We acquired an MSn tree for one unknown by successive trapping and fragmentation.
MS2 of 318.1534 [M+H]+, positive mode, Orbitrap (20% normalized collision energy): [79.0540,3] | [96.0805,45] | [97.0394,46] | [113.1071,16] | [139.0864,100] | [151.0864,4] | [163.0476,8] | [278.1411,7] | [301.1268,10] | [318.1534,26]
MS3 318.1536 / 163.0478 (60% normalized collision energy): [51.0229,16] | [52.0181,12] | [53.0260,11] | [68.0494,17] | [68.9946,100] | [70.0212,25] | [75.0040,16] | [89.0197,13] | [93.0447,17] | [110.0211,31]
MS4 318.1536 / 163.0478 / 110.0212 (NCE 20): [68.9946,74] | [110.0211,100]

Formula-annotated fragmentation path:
C13H19F3N5O+, minus C7H13N3O gives C6H6F3N2+, minus C3H3N gives C3H3F3N+
- Molecular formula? C13H18F3N5O
- What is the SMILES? Cn1nc(C(F)(F)F)cc1CNC(=O)N1CC2CCC2(N)C1
